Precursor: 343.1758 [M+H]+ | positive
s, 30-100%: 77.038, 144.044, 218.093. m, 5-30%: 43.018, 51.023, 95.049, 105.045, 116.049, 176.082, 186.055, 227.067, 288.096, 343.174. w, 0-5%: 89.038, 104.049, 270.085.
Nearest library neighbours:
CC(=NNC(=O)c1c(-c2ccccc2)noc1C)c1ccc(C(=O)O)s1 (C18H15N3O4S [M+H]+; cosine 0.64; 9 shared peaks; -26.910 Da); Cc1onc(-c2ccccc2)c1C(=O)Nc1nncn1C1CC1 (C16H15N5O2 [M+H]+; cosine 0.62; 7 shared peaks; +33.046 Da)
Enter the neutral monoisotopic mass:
342.1692
Neutral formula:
C18H22N4O3
Substructure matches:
amide, urea, benzene ring
Proposed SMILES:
c1cccc(-c2noc(C)c2C(=O)NNC(=O)NC2CCCCC2)c1
Instrument:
Orbitrap ID-X, MSn scans merged into one pseudo-MS2
Energy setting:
NCE 20/30/40/45/60 merged
